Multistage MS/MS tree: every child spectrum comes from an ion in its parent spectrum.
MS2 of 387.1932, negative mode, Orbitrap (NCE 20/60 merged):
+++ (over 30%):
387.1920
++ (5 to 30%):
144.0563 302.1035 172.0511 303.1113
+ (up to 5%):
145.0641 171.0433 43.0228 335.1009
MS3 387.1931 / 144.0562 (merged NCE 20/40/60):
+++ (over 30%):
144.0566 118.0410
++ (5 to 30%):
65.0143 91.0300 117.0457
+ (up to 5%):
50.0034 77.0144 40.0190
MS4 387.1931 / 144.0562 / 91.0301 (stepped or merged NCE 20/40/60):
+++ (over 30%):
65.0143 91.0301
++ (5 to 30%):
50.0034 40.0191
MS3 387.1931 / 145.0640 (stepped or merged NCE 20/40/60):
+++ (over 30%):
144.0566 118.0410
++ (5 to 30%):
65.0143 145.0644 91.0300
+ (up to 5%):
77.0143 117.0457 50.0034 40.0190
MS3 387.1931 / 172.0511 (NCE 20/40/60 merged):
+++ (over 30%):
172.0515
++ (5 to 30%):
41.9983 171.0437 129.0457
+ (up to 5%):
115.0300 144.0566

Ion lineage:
C22H23N6O-, minus C14H17N3O gives C8H6N3-, minus C3H3N gives C5H3N2-
C22H23N6O-, minus C14H16N3O gives C8H7N3-
C22H23N6O-, minus C13H17N3 gives C9H6N3O-
What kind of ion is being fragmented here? [M-H]-
Which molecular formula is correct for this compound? C22H24N6O
Assign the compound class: Organoheterocyclic compounds / Benzimidazoles
Compound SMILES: c1c(C(=O)Nc2ccc3nc(CN4CCCC4C)[nH]c3c2)ccc2c1cnn2C
